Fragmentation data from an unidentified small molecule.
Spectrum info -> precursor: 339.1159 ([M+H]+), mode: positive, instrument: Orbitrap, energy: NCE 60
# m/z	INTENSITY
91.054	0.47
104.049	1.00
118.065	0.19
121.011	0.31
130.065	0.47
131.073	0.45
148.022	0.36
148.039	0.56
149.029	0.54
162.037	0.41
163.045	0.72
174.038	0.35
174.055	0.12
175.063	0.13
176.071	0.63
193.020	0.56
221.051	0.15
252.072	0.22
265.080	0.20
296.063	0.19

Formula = C19H18N2O2S
Name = Neuropathiazol
Smiles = c1cc(N(C)c2csc(-c3ccccc3)n2)ccc1C(=O)OCC
